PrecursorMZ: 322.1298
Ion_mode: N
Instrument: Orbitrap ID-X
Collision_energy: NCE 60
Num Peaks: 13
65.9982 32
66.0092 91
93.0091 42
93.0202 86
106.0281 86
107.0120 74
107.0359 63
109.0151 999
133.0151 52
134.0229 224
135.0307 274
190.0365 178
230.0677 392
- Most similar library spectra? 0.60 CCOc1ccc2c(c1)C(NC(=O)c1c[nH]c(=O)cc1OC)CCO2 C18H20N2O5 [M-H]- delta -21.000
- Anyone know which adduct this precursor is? [M-H]-
- State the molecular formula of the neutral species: C17H17N5O2
- Predicted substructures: amide, benzene ring, pyrrolidine, pyrimidine
- Top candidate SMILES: c1cccc(CC2CCN(C(=O)c3cc(=O)n4[nH]cnc4n3)C2)c1
